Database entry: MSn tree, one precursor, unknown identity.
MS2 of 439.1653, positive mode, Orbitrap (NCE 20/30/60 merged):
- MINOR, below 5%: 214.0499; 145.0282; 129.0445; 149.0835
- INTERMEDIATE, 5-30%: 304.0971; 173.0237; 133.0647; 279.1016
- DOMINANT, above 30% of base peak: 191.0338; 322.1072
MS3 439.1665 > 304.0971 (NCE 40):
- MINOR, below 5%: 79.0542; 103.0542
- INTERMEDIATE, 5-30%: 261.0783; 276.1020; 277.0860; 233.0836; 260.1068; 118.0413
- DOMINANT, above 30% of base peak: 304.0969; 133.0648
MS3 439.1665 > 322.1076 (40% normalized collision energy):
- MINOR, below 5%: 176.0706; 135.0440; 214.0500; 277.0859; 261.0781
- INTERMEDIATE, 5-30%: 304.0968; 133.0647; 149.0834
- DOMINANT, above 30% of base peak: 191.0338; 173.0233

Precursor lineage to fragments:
C27H23N2O4+ -(C8H9NO)-> C19H14NO3+
C27H23N2O4+ -(C8H7N)-> C19H16NO4+
Question: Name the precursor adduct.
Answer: [M+H]+
Question: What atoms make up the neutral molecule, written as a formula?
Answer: C27H22N2O4
Question: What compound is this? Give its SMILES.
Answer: COc1ccc(C(CNC(=O)c2cc3ccccc3oc2=O)c2c[nH]c3ccccc23)cc1
